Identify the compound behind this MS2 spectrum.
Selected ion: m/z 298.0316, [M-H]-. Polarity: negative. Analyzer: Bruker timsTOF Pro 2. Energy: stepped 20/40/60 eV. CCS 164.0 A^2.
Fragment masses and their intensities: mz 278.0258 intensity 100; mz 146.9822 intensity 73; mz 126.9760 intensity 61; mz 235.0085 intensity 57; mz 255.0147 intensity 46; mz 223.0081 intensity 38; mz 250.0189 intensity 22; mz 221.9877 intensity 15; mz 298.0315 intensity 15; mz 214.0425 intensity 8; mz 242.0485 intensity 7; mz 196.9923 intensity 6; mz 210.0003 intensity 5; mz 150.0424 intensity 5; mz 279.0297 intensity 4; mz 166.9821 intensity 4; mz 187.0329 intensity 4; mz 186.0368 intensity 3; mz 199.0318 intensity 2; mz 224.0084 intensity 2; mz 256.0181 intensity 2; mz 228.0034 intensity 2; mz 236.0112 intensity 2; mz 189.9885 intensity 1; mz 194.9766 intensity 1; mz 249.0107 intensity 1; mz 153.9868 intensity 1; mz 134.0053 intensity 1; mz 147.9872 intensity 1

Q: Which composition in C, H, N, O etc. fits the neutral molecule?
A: C11H8ClF2N5O
Q: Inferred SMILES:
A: C1CC1(NC(=O)c1cc(F)c(Cl)cc1F)c1nnn[nH]1
